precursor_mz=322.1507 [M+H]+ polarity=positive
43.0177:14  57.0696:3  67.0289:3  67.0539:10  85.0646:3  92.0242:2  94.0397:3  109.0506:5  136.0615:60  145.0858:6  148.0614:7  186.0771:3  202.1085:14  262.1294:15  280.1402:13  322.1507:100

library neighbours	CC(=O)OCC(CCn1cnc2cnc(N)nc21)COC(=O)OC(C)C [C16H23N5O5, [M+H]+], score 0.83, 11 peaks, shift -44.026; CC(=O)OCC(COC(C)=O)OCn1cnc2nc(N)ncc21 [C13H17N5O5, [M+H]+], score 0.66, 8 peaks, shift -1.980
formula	C14H19N5O4
class	Organoheterocyclic compounds > Imidazopyrimidines > Purines and purine derivatives
smiles	CC(=O)OCC(CCn1cnc2cnc(N)nc21)COC(C)=O
name	famciclovir
instrument	Orbitrap ID-X, MSn scans merged into one pseudo-MS2
collision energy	stepped or merged NCE 15/20/30/40/60
